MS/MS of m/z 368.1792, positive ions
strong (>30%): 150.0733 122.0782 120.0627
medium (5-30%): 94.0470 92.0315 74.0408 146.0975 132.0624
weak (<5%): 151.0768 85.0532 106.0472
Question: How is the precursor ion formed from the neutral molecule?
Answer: [M+H]+
Question: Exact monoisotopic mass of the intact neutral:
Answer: 367.1707
Question: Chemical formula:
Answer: C18H23F2N3O3
Question: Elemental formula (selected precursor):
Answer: C18H24F2N3O3+
Question: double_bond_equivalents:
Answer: 8
Question: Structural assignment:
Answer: O=C(NC1CCCN(c2ccccc2)C1=O)C1COCCN1CC(F)F
Question: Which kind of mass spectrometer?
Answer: Bruker timsTOF Pro 2
Question: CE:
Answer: 60 eV
Question: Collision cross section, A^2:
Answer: 181.3
